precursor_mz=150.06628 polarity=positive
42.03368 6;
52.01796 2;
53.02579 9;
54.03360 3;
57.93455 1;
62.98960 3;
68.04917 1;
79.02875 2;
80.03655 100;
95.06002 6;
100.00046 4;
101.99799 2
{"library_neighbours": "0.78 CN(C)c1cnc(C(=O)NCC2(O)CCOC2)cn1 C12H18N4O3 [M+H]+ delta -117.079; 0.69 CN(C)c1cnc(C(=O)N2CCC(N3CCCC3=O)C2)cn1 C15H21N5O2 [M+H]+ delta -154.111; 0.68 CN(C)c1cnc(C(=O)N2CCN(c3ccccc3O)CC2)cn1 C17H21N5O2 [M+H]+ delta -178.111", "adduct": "[M+H-H2O]+", "candidate_formulas": "C7H9N3O2 (+0.5 ppm)", "formula": "C7H9N3O2", "fragments": "80.03655 C4H4N2+, 42.03368 C2H4N+", "smiles": "CN(C)c1cnc(C(=O)O)cn1", "instrument": "Orbitrap ID-X", "collision_energy": "60% (normalized)"}
